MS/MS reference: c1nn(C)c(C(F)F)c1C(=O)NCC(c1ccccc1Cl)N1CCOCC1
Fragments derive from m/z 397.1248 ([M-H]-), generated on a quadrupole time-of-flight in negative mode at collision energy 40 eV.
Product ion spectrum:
- above 30% of base peak: 131.0429 [C5H5F2N2-] 138.0109 [C5HFN3O-] 152.0277
- 5-30%: 111.0360 [C5H4FN2-] 210.0682
- below 5%: 65.0147 91.0301 [C5H3N2-] 133.0276 133.0312 134.0357 [C6H4N3O-] 138.0163 220.0495
CCS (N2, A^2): 200.2
